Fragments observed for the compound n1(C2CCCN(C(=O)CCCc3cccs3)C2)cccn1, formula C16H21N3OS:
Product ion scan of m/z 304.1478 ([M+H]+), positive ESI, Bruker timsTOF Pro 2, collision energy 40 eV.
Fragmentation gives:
Major (> 30 %) | 84.082 [C5H10N+]
Moderate (5–30 %) | 97.011 [C5H5S+], 125.043 [C7H9S+], 135.027 [C8H7S+], 153.037 [C8H9OS+]
Minor (≤ 5 %) | 91.055, 111.027 [C6H7S+], 152.119 [C8H14N3+]
